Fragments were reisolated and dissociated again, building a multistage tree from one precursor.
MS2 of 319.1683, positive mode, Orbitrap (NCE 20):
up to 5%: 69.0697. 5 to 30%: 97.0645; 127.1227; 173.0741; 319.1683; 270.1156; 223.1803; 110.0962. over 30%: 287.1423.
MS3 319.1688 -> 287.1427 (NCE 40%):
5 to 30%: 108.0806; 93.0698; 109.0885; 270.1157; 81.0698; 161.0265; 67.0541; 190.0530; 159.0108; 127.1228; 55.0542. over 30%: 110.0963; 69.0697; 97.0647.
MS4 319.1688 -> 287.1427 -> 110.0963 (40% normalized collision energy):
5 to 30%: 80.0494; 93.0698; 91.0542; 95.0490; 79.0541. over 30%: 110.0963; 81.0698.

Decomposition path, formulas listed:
C14H27N2O4S+ -(CH4O)-> C13H23N2O3S+ -(C6H11NO3S)-> C7H12N+
{"adduct": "[M+H]+", "formula": "C14H26N2O4S", "smiles": "COC1(CS(=O)(=O)N2CC3CCCC3(N)C2)CCOCC1"}
